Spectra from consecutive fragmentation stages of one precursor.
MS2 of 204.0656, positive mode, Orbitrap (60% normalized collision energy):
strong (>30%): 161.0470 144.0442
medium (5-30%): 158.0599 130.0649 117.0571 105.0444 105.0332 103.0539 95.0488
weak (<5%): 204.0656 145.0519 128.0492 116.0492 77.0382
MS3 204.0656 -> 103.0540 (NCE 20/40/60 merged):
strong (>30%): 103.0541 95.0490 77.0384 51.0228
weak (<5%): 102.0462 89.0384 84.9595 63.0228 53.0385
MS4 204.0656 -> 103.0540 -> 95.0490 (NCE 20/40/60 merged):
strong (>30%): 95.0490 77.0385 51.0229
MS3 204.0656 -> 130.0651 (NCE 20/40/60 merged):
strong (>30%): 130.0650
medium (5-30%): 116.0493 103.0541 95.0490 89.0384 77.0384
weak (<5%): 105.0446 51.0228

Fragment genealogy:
C11H10NO3+ -(C2H2O3)-> C9H8N+
ADDUCT	[M+H]+
FORMULA	C11H9NO3
SMILES	O=C(O)Cc1cc(-c2ccccc2)on1
